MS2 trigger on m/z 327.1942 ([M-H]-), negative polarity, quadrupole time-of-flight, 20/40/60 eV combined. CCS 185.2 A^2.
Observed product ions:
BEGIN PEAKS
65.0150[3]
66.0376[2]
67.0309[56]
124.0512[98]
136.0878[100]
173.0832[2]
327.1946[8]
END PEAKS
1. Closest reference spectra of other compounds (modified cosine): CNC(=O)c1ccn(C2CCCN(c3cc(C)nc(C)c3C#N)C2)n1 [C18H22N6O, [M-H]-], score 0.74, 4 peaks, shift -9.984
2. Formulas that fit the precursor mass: C9H26ClFN10 (+0.1 ppm), C17H24N6O (+1.0 ppm), C14H25FN6O2 (-2.5 ppm), C14H30F2N2O2S (+5.7 ppm), C19H33ClS (+7.1 ppm); 25 CHNOPSFCl formulas within 10 ppm
3. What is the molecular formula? C17H24N6O
4. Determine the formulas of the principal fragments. 136.0878 C7H10N3-, 124.0512 C5H6N3O-, 67.0309 C3H3N2-
5. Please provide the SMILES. CNC(=O)c1ccn(C2CCCN(c3ccnc(C(C)C)n3)C2)n1
6. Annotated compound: N-methyl-1-{1-[2-(propan-2-yl)pyrimidin-4-yl]piperidin-3-yl}-1H-pyrazole-3-carboxamide
